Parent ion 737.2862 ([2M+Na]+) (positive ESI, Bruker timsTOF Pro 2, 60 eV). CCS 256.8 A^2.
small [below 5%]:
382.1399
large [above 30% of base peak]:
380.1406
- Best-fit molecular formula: C19H23N3O2S
- Precursor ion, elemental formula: C38H46N6NaO4S2+
- Product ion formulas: 380.1406 C19H23N3NaO2S+
- Unsaturation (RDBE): 10
